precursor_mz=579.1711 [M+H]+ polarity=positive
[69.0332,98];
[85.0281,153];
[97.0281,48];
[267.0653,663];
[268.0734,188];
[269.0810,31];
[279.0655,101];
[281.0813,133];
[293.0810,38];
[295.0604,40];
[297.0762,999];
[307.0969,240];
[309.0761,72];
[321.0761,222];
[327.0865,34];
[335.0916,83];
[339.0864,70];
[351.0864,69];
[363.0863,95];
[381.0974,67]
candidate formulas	C27H30O14 (+0.5 ppm), C18H33Cl2F5N6O3S (+1.1 ppm), C25H32ClN6O4PS (+1.1 ppm), C16H31F5N6O7S2 (+3.9 ppm); 394 CHNOPSFCl formulas within 5 ppm
formula	C27H30O14
class	Isoflavonoids
groups	phenol, alcohol, glycoside, benzene ring
smiles	O=c1c(-c2ccc(OC3OC(CO)C(O)C(O)C3O)cc2)coc2c(C3OC(CO)C(O)C(O)C3O)c(O)ccc12
instrument	Orbitrap ID-X
collision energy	NCE 60
